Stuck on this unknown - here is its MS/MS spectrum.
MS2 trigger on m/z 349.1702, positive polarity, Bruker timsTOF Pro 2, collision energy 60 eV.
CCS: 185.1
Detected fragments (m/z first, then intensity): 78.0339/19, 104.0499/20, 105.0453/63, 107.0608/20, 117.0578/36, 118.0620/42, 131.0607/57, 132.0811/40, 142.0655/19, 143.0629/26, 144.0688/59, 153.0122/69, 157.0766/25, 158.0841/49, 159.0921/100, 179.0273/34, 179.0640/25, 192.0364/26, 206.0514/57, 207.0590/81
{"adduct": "[M+H]+", "formula": "C17H24N4O2S", "smiles": "CC(C)(C)S(=O)(=O)c1ccc(N2CCC(n3cccn3)CC2)cn1"}
